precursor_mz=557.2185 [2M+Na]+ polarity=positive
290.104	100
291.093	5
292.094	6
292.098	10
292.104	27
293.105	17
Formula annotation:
C13H18ClN3O
MS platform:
Bruker timsTOF Pro 2
CE:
stepped 20/40/60 eV
Collision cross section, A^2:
229.2
